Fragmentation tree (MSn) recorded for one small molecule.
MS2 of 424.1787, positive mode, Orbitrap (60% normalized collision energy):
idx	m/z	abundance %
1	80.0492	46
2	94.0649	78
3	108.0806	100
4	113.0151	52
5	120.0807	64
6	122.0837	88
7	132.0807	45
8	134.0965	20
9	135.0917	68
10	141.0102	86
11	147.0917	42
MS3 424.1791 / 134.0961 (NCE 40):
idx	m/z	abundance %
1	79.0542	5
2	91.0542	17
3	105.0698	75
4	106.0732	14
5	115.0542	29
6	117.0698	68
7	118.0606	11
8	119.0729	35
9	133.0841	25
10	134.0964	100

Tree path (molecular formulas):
C24H27ClN3O2+, minus C15H15ClN2O2 gives C9H12N+
1. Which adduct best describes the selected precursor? [M+H]+
2. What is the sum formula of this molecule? C24H26ClN3O2
3. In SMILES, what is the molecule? Cn1cccc1C(CNC(=O)COc1ccc(Cl)cc1)N1CCc2ccccc2C1
